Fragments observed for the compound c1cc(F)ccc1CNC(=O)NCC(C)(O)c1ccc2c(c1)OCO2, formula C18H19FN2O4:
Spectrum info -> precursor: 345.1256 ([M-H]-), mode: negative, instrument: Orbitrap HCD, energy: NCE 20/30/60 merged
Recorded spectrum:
MZ                 Relative intensity ion
========================================================
41.9981            100                CNO-
70.0295            42                 C3H4NO-
72.0451            59                 C3H6NO-
91.0182            32                 C6H3O-
95.0294            17                 C6H4F-
98.0246            15                 C4H4NO2-
109.0294           13                 C6H5O2-
176.0713           17                 C10H10NO2-
194.0814           80                 C10H12NO3-
220.0604           80                 C11H10NO4-
223.0877           22
345.1246           49                 C18H18FN2O4-
